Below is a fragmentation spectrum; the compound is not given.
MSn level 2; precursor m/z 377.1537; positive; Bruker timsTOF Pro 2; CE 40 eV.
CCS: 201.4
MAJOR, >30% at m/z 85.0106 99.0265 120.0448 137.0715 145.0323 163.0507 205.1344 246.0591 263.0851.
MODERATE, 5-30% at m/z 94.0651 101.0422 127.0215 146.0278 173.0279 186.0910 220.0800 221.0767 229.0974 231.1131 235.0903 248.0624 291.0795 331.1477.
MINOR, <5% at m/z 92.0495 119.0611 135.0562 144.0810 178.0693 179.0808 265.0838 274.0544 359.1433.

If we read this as [M+H]+, the neutral should be 377.1537 - 1.0073 = 376.1464 Da.
formula_candidates=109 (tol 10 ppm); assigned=C19H24N2O4S; error=+2.0 ppm; rdbe=9
Sub-formulas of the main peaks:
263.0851 C13H15N2O2S+, loss of C6H10O2
246.0591 C13H12NO2S+, loss of C6H13NO2
205.1344 C12H17N2O+, loss of C7H8O3S
137.0715 C7H9N2O+, loss of C12H16O3S
120.0448 C7H6NO+, loss of C12H19NO3S
99.0265 C5H7S+, loss of C14H18N2O4
85.0106 C4H5S+, loss of C15H20N2O4
Substructure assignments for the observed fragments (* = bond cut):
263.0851 *NC(=O)c1ccc(NC(=O)CC2(*)CCSC2)cc1
205.1344 *Nc1ccc(C(=O)NC2CCCC2)cc1
137.0715 *NC(=O)c1ccc(N*)cc1
99.0265 *CC1(*)CCSC1
It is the C19H24N2O4S compound drawn as O=C(CC1(C(=O)O)CCSC1)Nc1ccc(C(=O)NC2CCCC2)cc1.
